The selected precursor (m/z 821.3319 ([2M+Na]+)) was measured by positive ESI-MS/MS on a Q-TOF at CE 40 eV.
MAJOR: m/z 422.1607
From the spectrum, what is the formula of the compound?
C20H22FN5O3
Which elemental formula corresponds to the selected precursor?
C40H44F2N10NaO6+
